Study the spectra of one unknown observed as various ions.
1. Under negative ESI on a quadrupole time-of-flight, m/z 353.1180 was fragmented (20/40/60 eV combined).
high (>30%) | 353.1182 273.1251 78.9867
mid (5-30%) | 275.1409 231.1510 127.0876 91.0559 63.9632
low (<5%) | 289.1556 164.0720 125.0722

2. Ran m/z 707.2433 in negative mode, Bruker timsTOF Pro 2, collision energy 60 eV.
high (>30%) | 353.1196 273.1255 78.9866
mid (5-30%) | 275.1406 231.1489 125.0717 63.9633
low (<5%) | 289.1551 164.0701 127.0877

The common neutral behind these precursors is 354.1253 from 353.1180 as [M-H]-, 354.1253 from 707.2433 as [2M-H]-.
Q: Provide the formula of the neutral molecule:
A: C16H22N2O5S
Q: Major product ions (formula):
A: from the [2M-H]- precursor, 275.1406 C15H19N2O3-, 273.1255 C15H17N2O3-, 231.1489 C14H19N2O-, 78.9866 CH3O2S-, 63.9633 O2S-
Q: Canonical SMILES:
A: CS(=O)(=O)N1CCCCC1C(=O)NCCc1cccc(C(=O)O)c1
Q: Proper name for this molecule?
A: 3-{2-[(1-methanesulfonylpiperidin-2-yl)formamido]ethyl}benzoic acid
